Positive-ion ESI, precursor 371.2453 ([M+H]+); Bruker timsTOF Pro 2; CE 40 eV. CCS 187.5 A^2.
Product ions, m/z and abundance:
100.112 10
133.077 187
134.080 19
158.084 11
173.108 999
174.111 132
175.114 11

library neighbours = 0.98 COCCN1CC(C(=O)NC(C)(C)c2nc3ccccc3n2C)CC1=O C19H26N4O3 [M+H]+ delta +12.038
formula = C21H30N4O2
fragments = 173.108 C11H13N2+; 133.077 C8H9N2+
smiles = CCC(CC)N1CC(C(=O)NC(C)(C)c2nc3ccccc3n2C)CC1=O
name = N-[2-(1-methyl-1H-1,3-benzodiazol-2-yl)propan-2-yl]-5-oxo-1-(pentan-3-yl)pyrrolidine-3-carboxamide
